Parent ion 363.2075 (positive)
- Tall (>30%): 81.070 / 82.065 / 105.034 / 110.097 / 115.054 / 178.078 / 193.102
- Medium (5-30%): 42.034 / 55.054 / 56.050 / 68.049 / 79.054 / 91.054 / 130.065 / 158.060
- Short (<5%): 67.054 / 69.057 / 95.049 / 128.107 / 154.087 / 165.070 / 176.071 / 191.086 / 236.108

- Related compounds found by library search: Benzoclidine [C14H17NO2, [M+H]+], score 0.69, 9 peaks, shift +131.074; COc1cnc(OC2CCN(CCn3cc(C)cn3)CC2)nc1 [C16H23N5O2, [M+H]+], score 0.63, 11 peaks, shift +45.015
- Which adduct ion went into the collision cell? [M+H]+
- State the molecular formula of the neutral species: C23H26N2O2
- Give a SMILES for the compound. O=C(OC1CN2CCC1CC2)N1CCc2ccccc2C1c1ccccc1
- Name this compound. Solifenacin
- Which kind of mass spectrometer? Orbitrap ID-X
- Energy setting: NCE 60
